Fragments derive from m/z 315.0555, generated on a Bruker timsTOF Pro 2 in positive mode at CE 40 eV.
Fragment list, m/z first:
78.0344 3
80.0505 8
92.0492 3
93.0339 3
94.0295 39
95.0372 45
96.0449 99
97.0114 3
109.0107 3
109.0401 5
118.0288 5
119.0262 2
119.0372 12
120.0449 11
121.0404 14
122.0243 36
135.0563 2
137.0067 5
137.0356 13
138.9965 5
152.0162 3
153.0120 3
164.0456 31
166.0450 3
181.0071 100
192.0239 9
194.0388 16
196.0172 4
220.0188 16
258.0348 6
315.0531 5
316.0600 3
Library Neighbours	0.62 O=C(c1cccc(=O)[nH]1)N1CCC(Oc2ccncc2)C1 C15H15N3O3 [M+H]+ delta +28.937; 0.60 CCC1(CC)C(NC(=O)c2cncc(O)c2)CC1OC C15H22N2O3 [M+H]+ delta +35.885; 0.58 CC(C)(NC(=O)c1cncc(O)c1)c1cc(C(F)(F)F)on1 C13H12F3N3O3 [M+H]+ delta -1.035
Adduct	[M+H]+
Neutral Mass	314.0474
Formula	C14H10N4O3S
Precursor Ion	C14H11N4O3S+
Rdbe	12
Groups	amide, pyridine, furan
Smiles	O=C(Nc1nnc(C=Cc2ccco2)s1)c1cncc(O)c1
Name	N-{5-[2-(furan-2-yl)ethenyl]-1,3,4-thiadiazol-2-yl}-5-hydroxypyridine-3-carboxamide
